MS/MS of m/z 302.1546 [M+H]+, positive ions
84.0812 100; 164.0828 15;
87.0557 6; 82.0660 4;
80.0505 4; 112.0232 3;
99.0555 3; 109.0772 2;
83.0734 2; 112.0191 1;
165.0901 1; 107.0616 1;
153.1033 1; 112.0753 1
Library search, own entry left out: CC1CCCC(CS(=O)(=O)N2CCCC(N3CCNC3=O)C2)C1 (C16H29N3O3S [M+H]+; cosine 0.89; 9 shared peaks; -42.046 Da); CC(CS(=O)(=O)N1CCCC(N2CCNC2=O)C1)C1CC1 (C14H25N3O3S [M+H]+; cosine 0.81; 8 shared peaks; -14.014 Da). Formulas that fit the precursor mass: C8H18F3N7O2 (-0.3 ppm), C13H23N3O3S (+4.4 ppm), C11H25FNO5P (+6.3 ppm), C16H19F4N (+6.5 ppm), C18H23NOS (-9.0 ppm); 28 CHNOPSFCl formulas within 10 ppm. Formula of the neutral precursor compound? C13H23N3O3S. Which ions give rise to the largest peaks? 87.0557 C3H7N2O+; 84.0812 C5H10N+; 82.0660 C5H8N+. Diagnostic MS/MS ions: 84.0812 = tetrahydropyridinium (piperidine type). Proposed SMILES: CC1CC(S(=O)(=O)N2CCCC(N3CCNC3=O)C2)C1. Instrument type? Bruker timsTOF Pro 2. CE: 60 eV.
